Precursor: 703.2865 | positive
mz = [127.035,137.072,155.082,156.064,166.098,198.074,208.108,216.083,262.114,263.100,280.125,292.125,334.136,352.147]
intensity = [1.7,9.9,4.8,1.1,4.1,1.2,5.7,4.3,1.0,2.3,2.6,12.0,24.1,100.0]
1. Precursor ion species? [2M+H]+
2. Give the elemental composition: C17H19F2N3O3
3. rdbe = 9
4. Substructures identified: carboxylic acid; amide; benzene ring; pyrazole; aryl fluoride
5. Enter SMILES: CC(C)c1cc(C(=O)N(CCC(=O)O)Cc2cccc(F)c2F)n[nH]1
6. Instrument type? Bruker timsTOF Pro 2
7. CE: 40 eV
8. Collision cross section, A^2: 256.8
